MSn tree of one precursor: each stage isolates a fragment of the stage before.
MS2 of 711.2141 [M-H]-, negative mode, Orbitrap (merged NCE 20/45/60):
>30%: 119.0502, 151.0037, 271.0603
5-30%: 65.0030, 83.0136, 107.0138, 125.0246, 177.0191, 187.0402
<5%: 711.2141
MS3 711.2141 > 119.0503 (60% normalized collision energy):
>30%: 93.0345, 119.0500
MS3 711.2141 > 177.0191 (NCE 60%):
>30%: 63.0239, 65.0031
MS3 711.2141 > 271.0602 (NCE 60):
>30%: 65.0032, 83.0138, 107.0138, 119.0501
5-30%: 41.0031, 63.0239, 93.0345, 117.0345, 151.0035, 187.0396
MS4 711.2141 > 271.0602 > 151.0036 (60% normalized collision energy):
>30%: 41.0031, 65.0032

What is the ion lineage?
C32H39O18- -(C24H32O17)-> C8H7O-
C32H39O18- -(C23H34O14)-> C9H5O4-
C32H39O18- -(C17H28O13)-> C15H11O5- -(C8H8O)-> C7H3O4-
Question: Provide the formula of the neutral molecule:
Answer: C32H40O18
Question: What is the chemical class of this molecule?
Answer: Phenylpropanoids and polyketides > Flavonoids > Flavonoid glycosides
Question: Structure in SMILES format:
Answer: CC1OC(OC2C(Oc3cc(O)c4c(c3)OC(c3ccc(O)cc3)CC4=O)OC(COC3OCC(O)C(O)C3O)C(O)C2O)C(O)C(O)C1O
Question: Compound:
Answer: Theaflavanoside II
Question: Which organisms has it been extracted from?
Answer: Camellia sinensis
